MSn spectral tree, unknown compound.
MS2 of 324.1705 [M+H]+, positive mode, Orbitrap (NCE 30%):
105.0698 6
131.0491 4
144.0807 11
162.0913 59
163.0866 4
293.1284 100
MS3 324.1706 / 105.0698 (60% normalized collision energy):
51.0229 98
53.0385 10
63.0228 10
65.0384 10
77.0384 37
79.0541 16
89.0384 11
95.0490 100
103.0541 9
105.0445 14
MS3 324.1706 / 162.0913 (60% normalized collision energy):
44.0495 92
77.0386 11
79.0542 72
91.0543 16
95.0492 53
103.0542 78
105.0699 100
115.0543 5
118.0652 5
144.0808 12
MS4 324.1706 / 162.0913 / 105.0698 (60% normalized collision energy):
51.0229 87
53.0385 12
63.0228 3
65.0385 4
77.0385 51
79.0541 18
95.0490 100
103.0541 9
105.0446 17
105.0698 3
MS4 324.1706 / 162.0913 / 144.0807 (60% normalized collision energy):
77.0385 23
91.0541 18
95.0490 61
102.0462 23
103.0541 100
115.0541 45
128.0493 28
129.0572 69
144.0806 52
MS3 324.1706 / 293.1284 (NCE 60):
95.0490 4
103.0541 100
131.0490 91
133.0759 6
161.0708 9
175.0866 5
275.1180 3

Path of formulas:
C19H22N3O2+, minus C11H13N3O2 gives C8H9+
C19H22N3O2+, minus C9H10N2O gives C10H12NO+, minus C2H3NO gives C8H9+
C19H22N3O2+, minus C9H10N2O gives C10H12NO+, minus H2O gives C10H10N+
C19H22N3O2+, minus CH5N gives C18H17N2O2+
So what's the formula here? C19H21N3O2
Please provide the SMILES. CNCCc1ccccc1C(=O)Nc1ccc2c(c1)CCC(=O)N2
